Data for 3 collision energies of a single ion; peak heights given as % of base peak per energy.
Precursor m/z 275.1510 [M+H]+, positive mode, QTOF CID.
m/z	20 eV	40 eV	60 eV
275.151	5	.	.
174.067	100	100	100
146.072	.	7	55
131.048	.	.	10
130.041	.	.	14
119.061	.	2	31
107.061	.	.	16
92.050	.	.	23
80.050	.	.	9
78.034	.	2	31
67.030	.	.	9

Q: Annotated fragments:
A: 174.067 C9H8N3O+, 146.072 C8H8N3+, 130.041 C7H4N3+, 92.050 C6H6N+, 78.034 C5H4N+
Q: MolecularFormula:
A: C14H18N4O2
Q: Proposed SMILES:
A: Cc1cc(C)n2ncc(C(=O)N3CCOCC3C)c2n1
